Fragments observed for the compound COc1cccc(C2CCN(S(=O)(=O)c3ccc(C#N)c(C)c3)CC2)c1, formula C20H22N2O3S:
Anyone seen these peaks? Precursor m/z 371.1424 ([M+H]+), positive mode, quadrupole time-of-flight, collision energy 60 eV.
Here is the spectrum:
116.051	999	C8H6N+
89.039	464	C7H5+
105.070	277	C8H9+
135.081	272	C9H11O+
147.081	261	C10H11O+
176.107	201	C11H14NO+
117.070	196	C9H9+
91.055	184	C7H7+
